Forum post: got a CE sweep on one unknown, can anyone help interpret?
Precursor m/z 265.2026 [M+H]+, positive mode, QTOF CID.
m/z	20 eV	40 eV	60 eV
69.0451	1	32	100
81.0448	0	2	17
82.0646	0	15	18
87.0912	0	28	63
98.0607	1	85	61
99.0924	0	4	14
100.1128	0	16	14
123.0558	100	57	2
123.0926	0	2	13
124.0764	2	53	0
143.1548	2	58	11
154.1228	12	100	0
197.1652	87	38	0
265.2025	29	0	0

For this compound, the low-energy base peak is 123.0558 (C6H7N2O+) and the high-energy base peak is 69.0451 (C3H5N2+).
Question: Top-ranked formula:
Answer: C14H24N4O
Question: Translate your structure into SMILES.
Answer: CC(C)CN1CCN(C(=O)CCn2cccn2)CC1
